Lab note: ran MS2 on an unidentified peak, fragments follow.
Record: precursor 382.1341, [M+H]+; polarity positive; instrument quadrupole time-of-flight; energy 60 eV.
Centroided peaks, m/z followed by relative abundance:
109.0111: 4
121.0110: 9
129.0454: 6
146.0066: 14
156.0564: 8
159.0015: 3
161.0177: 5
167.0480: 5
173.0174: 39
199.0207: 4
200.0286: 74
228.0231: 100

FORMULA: C19H19N5O2S
SMILES: O=C(c1cnn2c(-c3cccs3)ccnc12)N1CCN(C(=O)C2CC2)CC1
NAME: 1-cyclopropanecarbonyl-4-[7-(thiophen-2-yl)pyrazolo[1,5-a]pyrimidine-3-carbonyl]piperazine
